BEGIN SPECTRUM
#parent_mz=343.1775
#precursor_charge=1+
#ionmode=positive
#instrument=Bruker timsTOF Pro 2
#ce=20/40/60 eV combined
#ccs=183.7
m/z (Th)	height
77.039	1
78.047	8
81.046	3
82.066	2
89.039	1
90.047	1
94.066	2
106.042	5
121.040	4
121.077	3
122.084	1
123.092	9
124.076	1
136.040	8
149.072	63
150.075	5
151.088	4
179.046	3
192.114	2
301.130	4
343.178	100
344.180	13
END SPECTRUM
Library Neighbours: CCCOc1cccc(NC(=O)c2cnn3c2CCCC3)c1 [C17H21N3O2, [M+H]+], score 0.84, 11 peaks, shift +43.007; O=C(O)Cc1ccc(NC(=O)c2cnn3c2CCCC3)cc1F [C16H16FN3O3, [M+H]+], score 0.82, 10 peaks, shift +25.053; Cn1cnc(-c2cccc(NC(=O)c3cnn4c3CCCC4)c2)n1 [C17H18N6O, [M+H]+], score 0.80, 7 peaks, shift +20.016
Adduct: [M+H]+
Neutral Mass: 342.1692
Candidate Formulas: C15H31FO3S2 (+1.0 ppm), C18H22N4O3 (+3.0 ppm), C11H19FN10O2 (+7.5 ppm); 46 CHNOPSFCl formulas within 10 ppm
Formula: C18H22N4O3
Fragments: 301.130 C15H17N4O3+; 149.072 C8H9N2O+; 136.040 C7H6NO2+; 123.092 C7H11N2+; 78.047 C6H6+
Smiles: CC(C)N(Cc1ccc([N+](=O)[O-])cc1)C(=O)c1cnn2c1CCCC2
